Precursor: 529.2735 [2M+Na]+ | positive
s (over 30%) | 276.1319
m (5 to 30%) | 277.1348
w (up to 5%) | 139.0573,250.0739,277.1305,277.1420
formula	C12H19N3O3
fragments	276.1319 C12H19N3NaO3+
instrument	Bruker timsTOF Pro 2
collision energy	stepped 20/40/60 eV
ccs	223.1
